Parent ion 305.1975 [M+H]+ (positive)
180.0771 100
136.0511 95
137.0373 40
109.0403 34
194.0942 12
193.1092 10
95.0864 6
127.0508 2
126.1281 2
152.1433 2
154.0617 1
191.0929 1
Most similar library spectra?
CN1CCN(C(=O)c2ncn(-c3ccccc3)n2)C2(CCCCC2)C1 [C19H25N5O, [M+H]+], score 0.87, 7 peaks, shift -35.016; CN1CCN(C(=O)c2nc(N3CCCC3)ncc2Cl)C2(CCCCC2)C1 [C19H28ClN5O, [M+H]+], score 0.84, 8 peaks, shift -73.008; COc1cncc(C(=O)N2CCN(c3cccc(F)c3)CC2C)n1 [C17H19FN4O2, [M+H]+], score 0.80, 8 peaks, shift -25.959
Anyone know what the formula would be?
C16H24N4O2
Product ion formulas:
194.0942 C9H12N3O2+; 193.1092 C9H13N4O+; 180.0771 C8H10N3O2+; 136.0511 C6H6N3O+; 109.0403 C5H5N2O+; 95.0864 C7H11+
Enter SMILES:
n1cc(OC)cnc1C(=O)N1CCN(C)CC12CCCCC2
MS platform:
Bruker timsTOF Pro 2
Which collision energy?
40 eV
Collision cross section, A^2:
172.2
